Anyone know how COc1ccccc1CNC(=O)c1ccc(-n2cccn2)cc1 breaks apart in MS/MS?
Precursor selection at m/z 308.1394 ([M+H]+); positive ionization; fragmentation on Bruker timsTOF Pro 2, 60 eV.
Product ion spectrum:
S, over 30%: m/z 91.0553
M, 5 to 30%: m/z 89.0395, 116.0504, 117.0472, 142.0535, 143.0612, 171.0565
W, up to 5%: m/z 121.0653
